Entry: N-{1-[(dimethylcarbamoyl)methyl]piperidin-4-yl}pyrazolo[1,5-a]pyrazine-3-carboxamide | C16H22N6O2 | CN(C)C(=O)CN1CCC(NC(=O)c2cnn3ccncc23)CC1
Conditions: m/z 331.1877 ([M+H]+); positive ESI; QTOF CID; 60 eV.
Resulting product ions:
+++ [over 30%]: [146.0355 [C7H4N3O+]]
++ [5 to 30%]: [118.0408 [C6H4N3+]; 91.0299]
+ [up to 5%]: [200.0697]
CCS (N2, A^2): 184.4
